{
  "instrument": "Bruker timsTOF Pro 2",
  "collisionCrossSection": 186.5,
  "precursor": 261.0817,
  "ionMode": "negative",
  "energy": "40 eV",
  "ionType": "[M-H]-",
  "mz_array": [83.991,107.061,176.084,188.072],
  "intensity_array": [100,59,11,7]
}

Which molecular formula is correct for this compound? C12H14N4OS. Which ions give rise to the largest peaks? 176.084 C9H10N3O-, 107.061 C6H7N2-, 83.991 C3H2NS-. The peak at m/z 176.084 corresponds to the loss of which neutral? C3H3NS. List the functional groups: amide; pyrazole; thiazole. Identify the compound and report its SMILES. CC(NC(=O)c1cc(C2CC2)[nH]n1)c1nccs1.
